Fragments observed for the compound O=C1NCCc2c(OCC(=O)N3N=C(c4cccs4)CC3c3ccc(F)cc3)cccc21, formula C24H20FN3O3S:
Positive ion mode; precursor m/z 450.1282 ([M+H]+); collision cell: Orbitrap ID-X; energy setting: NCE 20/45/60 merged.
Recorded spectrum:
{"mzs": [109.010,109.044,110.005,121.044,136.031,151.032,176.070,230.043,245.054,259.069,287.065,450.128], "intensities": [25,32,27,19,49,100,38,27,14,54,16,88]}
